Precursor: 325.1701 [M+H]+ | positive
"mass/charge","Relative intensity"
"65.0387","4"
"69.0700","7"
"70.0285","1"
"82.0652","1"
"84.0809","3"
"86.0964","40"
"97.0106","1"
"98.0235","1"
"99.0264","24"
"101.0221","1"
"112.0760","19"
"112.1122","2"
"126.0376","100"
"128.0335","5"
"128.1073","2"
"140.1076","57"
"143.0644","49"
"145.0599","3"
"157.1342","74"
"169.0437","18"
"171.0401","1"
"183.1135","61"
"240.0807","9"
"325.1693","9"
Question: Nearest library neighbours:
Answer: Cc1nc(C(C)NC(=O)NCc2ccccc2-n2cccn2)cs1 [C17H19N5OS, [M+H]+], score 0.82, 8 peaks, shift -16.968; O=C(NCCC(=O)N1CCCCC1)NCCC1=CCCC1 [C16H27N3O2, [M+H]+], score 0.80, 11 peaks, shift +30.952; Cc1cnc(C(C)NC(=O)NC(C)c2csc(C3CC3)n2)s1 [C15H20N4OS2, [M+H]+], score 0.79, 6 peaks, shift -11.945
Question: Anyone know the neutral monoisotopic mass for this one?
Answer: 324.1620
Question: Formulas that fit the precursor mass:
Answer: C15H21F5N2 (+1.0 ppm), C12H22F6N2O (-2.5 ppm), C15H24N4O2S (+2.5 ppm), C12H22F2N4O4 (+5.9 ppm); 32 CHNOPSFCl formulas within 10 ppm
Question: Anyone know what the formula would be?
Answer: C15H24N4O2S
Question: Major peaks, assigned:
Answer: 183.1135 C9H15N2O2+, 157.1342 C8H17N2O+, 126.0376 C6H8NS+
Question: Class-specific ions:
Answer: 84.0809 = tetrahydropyridinium (piperidine type)
Question: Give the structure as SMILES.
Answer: CCc1cnc(CNC(=O)NCCC(=O)N2CCCCC2)s1
Question: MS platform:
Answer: Bruker timsTOF Pro 2
Question: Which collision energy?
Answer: 20/40/60 eV combined
Question: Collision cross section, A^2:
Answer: 179.8
